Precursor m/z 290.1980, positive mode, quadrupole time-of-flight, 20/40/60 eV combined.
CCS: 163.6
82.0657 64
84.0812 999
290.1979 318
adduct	[M+H]+
formula	C15H23N5O
fragments	84.0812 C5H10N+, 82.0657 C5H8N+
smiles	CN1CCCC1C(=O)N1CCC(Nc2cccnn2)CC1
